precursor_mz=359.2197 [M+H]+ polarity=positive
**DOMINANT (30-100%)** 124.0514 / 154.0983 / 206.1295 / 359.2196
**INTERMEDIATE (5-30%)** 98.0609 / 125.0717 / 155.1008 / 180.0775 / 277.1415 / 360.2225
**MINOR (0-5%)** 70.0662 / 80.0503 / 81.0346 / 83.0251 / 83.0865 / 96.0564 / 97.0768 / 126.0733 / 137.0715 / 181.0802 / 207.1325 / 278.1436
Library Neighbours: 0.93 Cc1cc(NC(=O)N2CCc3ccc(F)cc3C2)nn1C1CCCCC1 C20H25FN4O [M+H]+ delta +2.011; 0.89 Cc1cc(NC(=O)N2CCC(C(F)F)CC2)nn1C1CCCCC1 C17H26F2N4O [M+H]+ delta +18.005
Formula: C18H26N6O2
Groups: urea, pyrrolidine, pyrazole
Smiles: Cc1noc(C2CCN(C(=O)Nc3nn(C4CCCCC4)cc3C)C2)n1
Instrument: Bruker timsTOF Pro 2
Collision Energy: 20/40/60 eV combined
Ccs: 187.7
